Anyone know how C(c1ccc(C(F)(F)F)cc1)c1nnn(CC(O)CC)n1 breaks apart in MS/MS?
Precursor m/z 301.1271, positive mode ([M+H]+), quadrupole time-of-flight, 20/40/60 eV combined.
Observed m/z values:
strong (>30%): 159.042 [C8H6F3+] 229.070 [C9H8F3N4+]
medium (5-30%): 109.045 [C7H6F+] 127.036 [C7H5F2+] 152.043 181.058 186.053 209.064 [C9H7F2N4+] 301.128 [C13H16F3N4O+]
weak (<5%): 73.065 [C4H9O+] 151.036
CCS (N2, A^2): 170.4
